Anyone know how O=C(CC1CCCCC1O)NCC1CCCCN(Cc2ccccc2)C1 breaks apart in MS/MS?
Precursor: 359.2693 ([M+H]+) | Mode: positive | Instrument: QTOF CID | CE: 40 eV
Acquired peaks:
91.055:100[C7H7+] 202.159:57[C14H20N+] 112.112:23[C7H14N+] 110.097:18[C7H12N+] 359.270:15[C22H35N2O2+] 341.259:13[C22H33N2O+] 219.186:12[C14H23N2+] 81.071:10[C6H9+] 95.086:10[C7H11+] 188.144:7[C13H18N+] 123.081:6[C8H11O+] 251.212:4[C15H27N2O+] 200.144:4[C14H18N+] 125.097:3[C8H13O+] 79.055:3[C6H7+] 245.166:3[C15H21N2O+] 107.086:2[C8H11+] 127.124:2[C7H15N2+] 220.184:2[C15H24O+] 96.081:2[C6H10N+]
Ion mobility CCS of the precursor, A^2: 189.1
